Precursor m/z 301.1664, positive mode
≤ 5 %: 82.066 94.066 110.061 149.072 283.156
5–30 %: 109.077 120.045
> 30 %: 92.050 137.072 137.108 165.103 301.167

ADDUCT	[M+H]+
NEUTRAL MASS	300.1586
FORMULA	C16H20N4O2
SMILES	CCc1n[nH]c(=O)c(CNC(=O)c2cccc(C)n2)c1CC
INSTRUMENT	Bruker timsTOF Pro 2
COLLISION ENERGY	20/40/60 eV combined
CCS	173.1
